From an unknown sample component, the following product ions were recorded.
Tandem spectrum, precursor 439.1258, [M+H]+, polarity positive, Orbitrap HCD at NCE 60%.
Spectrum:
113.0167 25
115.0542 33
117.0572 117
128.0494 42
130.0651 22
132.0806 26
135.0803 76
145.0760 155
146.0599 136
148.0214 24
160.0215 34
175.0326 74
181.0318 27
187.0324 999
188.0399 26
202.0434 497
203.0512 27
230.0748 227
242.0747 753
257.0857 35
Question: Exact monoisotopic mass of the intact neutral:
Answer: 438.1184
Question: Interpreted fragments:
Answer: 242.0747 C13H12N3S+; 230.0748 C12H12N3S+; 202.0434 C10H8N3S+
Question: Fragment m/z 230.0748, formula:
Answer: C12H12N3S+
Question: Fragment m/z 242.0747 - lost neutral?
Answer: C9H11NO2S
Question: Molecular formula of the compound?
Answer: C22H22N4O2S2
Question: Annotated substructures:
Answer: sulfonamide, benzene ring, imidazole
Question: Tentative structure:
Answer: CCc1nn2c(CNS(=O)(=O)c3ccc4c(c3)CCC4)c(-c3ccccc3)nc2s1
Question: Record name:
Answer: N-({2-ETHYL-6-PHENYLIMIDAZO[2,1-B][1,3,4]THIADIAZOL-5-YL}METHYL)-2,3-DIHYDRO-1H-INDENE-5-SULFONAMIDE
